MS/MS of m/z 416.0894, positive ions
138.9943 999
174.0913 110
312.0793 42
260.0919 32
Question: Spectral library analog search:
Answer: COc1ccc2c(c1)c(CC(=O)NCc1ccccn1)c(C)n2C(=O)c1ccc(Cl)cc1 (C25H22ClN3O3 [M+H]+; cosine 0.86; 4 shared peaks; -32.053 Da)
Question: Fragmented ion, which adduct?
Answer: [M+H]+
Question: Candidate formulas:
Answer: C13H19ClF5NO6 (0.0 ppm), C10H16F3N9O2S2 (+0.2 ppm), C21H18ClNO6 (-0.3 ppm), C14H18ClN7O4S (-2.0 ppm), C22H14ClN5O2 (-3.6 ppm); 113 CHNOPSFCl formulas within 5 ppm
Question: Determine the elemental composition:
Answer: C21H18ClNO6
Question: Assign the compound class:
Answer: Indoles and derivatives / Benzoylindoles
Question: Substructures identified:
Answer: carboxylic acid, ester, methoxy, benzene ring, indole, aryl chloride
Question: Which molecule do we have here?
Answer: acemetacin
Question: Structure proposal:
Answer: COc1ccc2c(c1)c(CC(=O)OCC(=O)O)c(C)n2C(=O)c1ccc(Cl)cc1
Question: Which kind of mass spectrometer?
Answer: Orbitrap ID-X
Question: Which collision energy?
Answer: 20% (normalized)
